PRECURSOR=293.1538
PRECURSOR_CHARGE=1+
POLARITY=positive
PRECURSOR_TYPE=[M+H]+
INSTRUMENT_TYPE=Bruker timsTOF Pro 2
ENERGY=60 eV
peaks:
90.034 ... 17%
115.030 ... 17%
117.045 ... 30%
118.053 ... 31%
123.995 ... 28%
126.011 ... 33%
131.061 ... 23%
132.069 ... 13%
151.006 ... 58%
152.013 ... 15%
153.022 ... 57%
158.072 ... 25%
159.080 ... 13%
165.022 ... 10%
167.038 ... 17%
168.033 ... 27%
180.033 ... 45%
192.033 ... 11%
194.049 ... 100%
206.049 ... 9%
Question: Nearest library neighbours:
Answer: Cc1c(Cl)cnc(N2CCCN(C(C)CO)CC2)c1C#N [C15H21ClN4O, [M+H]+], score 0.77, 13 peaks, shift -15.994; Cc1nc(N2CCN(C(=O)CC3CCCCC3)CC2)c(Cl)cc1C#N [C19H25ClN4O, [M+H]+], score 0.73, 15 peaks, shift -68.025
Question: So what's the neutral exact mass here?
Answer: 292.1455
Question: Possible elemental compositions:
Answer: C11H22FN4O2P (+0.3 ppm), C10H18F2N6O2 (+2.0 ppm), C15H21ClN4 (+3.6 ppm); 22 CHNOPSFCl formulas within 10 ppm
Question: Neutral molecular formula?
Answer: C15H21ClN4
Question: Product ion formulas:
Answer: 194.049 C9H9ClN3+, 153.022 C7H6ClN2+, 151.006 C7H4ClN2+
Question: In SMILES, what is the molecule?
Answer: Cc1c(Cl)cnc(N2CCCC(N(C)C)CC2)c1C#N
